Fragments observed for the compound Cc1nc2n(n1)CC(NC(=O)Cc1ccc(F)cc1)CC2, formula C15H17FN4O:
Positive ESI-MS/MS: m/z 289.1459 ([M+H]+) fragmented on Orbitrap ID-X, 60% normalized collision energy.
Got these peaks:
68.049 238 C4H6N+
70.065 104 C4H8N+
84.055 95 C3H6N3+
95.060 126 C5H7N2+
96.044 158 C5H6NO+
109.044 825 C7H6F+
110.071 165 C5H8N3+
136.087 999 C7H10N3+
